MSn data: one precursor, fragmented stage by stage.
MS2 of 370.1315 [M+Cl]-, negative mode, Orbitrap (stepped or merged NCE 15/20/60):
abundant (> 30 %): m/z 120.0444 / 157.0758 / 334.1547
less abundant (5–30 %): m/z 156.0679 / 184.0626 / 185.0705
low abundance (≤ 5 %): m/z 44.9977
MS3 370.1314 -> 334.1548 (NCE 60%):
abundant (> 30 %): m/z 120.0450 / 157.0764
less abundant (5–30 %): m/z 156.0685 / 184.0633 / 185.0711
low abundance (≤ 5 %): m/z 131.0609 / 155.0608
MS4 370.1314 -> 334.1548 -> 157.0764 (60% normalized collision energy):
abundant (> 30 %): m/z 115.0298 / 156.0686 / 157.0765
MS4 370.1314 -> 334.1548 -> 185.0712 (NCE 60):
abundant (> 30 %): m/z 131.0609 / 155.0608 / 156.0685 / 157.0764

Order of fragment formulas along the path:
C20H21ClN3O2- -(ClH)-> C20H20N3O2- -(C10H11NO2)-> C10H9N2-
C20H21ClN3O2- -(ClH)-> C20H20N3O2- -(C9H11NO)-> C11H9N2O-
- Suggest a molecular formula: C20H21N3O2
- Tentative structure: CCOc1ccc(N2CC(c3nc4ccc(C)cc4[nH]3)CC2=O)cc1
